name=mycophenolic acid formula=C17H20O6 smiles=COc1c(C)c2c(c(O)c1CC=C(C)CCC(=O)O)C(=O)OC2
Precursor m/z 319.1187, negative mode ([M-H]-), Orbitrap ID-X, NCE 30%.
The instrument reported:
179.0344 33
191.0343 79
192.0423 32
199.1122 6
205.0498 22
207.0657 19
215.1063 5
243.1017 14
245.0803 6
269.0809 4
275.1277 65
287.0912 41
319.1173 100
